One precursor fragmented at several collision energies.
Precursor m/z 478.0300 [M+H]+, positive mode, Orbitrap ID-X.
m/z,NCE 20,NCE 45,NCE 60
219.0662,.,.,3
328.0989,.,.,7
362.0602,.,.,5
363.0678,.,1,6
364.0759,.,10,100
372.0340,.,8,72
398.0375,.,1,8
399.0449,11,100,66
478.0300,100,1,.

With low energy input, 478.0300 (C20H15Cl2FN5O2S+) is the prominent product ion; with high energy input, 364.0759 (C19H12ClFN5+) is.
Q: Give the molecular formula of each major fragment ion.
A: 399.0449 C19H12Cl2FN5+; 364.0759 C19H12ClFN5+
Q: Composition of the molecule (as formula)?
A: C20H14Cl2FN5O2S
Q: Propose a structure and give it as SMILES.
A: CS(=O)(=O)Nc1cc(-c2ccc3ncnc(Nc4ccc(F)c(Cl)c4)c3c2)cnc1Cl
